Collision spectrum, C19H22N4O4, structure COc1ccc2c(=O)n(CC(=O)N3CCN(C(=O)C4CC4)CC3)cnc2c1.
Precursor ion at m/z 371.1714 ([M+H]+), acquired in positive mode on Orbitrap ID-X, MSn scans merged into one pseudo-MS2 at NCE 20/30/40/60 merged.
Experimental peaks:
* 189.066  100.0 <C10H9N2O2+>
* 159.055  99.8 <C9H7N2O+>
* 217.061  68.8 <C11H9N2O3+>
* 160.039  25.5 <C9H6NO2+>
* 117.021  21.0
* 116.037  20.7 <C7H4N2+>
* 95.049  14.2 <C6H7O+>
* 77.038  11.4 <C6H5+>
* 89.026  10.4
* 62.015  7.7
* 51.023  6.8 <C4H3+>
* 104.049  6.0 <C7H6N+>
* 130.040  5.3
* 207.076  4.6
* 120.044  4.4 <C7H6NO+>
* 144.032  4.3 <C8H4N2O+>
